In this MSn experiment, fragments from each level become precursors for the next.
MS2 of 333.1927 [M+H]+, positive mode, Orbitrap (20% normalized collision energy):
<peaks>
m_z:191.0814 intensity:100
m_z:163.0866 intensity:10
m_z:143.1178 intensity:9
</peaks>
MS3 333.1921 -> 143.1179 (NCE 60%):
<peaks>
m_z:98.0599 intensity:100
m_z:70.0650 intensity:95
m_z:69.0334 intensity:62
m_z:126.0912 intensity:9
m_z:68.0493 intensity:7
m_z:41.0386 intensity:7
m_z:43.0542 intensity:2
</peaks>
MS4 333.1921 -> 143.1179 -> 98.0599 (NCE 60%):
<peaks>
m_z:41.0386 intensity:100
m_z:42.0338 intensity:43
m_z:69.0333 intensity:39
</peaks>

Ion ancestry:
C17H25N4O3+ -(C10H10N2O2)-> C7H15N2O+ -(C2H7N)-> C5H8NO+
Suggest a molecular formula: C17H24N4O3
SMILES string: CC(C(=O)NCCCN1CCCC1=O)n1nc2c(cc1=O)CCC2
